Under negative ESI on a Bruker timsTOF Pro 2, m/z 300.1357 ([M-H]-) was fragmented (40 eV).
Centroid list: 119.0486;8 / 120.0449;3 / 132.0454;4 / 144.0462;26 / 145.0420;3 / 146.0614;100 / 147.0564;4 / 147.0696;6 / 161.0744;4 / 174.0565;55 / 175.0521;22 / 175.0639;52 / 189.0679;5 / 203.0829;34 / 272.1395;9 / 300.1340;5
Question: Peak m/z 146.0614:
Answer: C9H8NO-
Question: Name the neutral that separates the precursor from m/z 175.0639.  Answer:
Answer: C6H9N2O
Question: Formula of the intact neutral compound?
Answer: C16H19N3O3
Question: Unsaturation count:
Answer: 9
Question: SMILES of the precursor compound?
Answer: Cc1nc(CNC(C)c2ccc3c(c2)NC(=O)CO3)oc1C
